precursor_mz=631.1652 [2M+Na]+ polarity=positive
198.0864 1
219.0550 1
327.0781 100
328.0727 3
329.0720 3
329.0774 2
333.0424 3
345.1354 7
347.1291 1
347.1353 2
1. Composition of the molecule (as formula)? C15H16N2O3S
2. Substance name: 2-[(2-methylphenyl)methyl]-3-[(1,3-thiazol-4-yl)formamido]propanoic acid
3. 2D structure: C(=O)(NCC(Cc1ccccc1C)C(=O)O)c1cscn1
4. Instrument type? Bruker timsTOF Pro 2
5. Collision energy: stepped 20/40/60 eV
6. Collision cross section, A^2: 245.7
